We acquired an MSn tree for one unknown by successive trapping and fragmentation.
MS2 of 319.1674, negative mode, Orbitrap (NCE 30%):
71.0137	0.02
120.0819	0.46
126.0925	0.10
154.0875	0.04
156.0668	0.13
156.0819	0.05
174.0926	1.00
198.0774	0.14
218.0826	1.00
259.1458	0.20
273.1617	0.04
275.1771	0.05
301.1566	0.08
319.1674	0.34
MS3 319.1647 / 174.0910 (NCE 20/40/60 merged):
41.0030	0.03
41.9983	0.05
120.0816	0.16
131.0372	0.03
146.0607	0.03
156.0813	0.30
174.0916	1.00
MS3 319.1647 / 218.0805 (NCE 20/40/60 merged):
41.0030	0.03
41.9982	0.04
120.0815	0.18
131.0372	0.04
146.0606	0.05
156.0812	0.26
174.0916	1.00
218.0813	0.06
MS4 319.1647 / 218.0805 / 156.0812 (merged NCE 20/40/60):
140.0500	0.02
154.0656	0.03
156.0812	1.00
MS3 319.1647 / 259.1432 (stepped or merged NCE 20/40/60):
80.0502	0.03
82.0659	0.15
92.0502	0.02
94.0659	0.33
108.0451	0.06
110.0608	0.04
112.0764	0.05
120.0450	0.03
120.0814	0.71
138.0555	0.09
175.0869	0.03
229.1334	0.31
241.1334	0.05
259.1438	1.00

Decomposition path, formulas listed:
C17H23N2O4-, minus C5H11NO gives C12H12NO3-, minus CH2O3 gives C11H10N-
C17H23N2O4-, minus C2H4O2 gives C15H19N2O2-
ADDUCT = [M-H]-
FORMULA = C17H24N2O4
SMILES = CCc1ccccc1NC(=O)CC(NCC1CCCO1)C(=O)O
NAME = 4-(2-ethylanilino)-4-oxo-2-(oxolan-2-ylmethylamino)butanoic acid
